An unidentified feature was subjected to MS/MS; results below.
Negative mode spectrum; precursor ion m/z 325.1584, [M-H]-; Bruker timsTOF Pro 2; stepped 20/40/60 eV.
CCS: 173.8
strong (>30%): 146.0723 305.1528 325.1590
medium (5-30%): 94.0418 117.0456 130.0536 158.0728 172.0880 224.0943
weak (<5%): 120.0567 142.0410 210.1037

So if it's [M-H]-, the molecule itself is 325.1584 + 1.0073 = 326.1657 Da.
39 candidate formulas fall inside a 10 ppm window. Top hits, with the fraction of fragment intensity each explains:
C17H19FN6 +0.5 ppm, 100%
C16H23FN2O4 +4.6 ppm, 100%
C16H24ClFN4 -5.1 ppm, 97%
Candidate C17H19FN6 preferred (+0.5 ppm, RDBE 11); candidates such as C16H23FN2O4 achieve the same coverage only with more heteroatom kinds.
With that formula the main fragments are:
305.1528 C17H17N6-, loss of hydrogen fluoride (FH)
172.0880 C10H10N3-, loss of C7H8FN3
158.0728 C9H8N3-, loss of C8H10FN3
146.0723 C8H8N3-, loss of C9H10FN3
120.0567 C6H6N3-, loss of C11H12FN3
117.0456 C7H5N2-, loss of C10H13FN4
94.0418 C4H4N3-, loss of C13H14FN3
Rough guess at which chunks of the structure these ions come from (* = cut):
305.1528 *C1CC(CNCc2cccc3cn[nH]c23)N(c2cccnn2)C1
172.0880 *C(*)CNCc1cccc2cn[nH]c12
158.0728 *CNCc1cccc2cn[nH]c12
146.0723 *NCc1cccc2cn[nH]c12
Answer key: {[(2S,4S)-4-fluoro-1-(pyridazin-3-yl)pyrrolidin-2-yl]methyl}[(1H-indazol-7-yl)methyl]amine (C17H19FN6); SMILES FC1CC(CNCc2cccc3cn[nH]c23)N(c2cccnn2)C1
